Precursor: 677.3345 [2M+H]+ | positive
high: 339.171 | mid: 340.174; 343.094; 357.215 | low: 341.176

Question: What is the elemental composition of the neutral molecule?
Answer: C20H22N2O3
Question: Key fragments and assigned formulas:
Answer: 339.171 C20H23N2O3+
Question: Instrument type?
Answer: Bruker timsTOF Pro 2
Question: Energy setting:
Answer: 20 eV
Question: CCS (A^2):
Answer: 252.9
